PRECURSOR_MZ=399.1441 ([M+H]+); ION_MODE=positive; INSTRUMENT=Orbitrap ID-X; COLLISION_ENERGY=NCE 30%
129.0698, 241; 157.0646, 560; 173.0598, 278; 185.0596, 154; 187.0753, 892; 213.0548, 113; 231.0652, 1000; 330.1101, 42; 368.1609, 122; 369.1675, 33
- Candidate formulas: C22H22O7 (+0.7 ppm), C14H27Cl2F3N2O3 (+4.4 ppm), C16H18N10OS (-4.4 ppm), C15H24F6O3S (+4.5 ppm), C13H27ClF3N2O4P (+4.8 ppm); 76 CHNOPSFCl formulas within 5 ppm
- What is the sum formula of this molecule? C22H22O7
- Assigned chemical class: Lignan lactones
- Compound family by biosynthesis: Shikimates and Phenylpropanoids; Lignans; Arylnaphthalene and aryltetralin lignans
- Functional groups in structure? lactone, methoxy, benzene ring
- Output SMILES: COc1cc(C2c3cc4c(cc3CC3COC(=O)C32)OCO4)cc(OC)c1OC
- Common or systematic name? Deoxypodophyllotoxin
- It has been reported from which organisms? Anthriscus sylvestris, Podophyllum peltatum, Sinopodophyllum hexandrum, Hernandia ovigera and 24 more
